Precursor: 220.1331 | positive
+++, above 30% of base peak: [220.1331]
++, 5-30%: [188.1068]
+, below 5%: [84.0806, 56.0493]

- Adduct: [M+H]+
- Monoisotopic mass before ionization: 219.1259
- Composition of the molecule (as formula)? C13H17NO2
- Major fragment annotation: 188.1068 C12H14NO+
- Losses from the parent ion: CH4O (methanol) to 188.1068
- Degrees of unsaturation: 6
- What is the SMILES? COC(=O)c1cccc(C2CCNCC2)c1
- Which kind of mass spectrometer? Orbitrap ID-X
- Energy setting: NCE 20
